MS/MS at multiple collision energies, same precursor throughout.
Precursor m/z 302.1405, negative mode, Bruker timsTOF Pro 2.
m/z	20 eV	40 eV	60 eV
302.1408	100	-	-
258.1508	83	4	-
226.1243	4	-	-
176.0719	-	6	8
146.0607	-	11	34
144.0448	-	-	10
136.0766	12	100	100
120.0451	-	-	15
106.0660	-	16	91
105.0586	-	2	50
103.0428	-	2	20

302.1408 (C17H20NO4-) rules the low-energy spectrum, and 136.0766 (C8H10NO-) rules the high-energy one.
ADDUCT	[M-H]-
FORMULA	C17H21NO4
SMILES	COCc1cc(NC(=O)CC2=CCCCC2)cc(C(=O)O)c1
